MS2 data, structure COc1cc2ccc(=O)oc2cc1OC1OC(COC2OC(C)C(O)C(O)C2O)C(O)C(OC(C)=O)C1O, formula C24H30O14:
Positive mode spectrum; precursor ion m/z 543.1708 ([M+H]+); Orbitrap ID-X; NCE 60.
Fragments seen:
71.0491:75[C4H7O+] 85.0284:70[C4H5O2+] 133.0285:183[C8H5O2+] 137.0598:36[C8H9O2+] 149.0598:21[C9H9O2+] 165.0549:35[C9H9O3+] 178.0264:88[C9H6O4+] 193.0498:999[C10H9O4+]
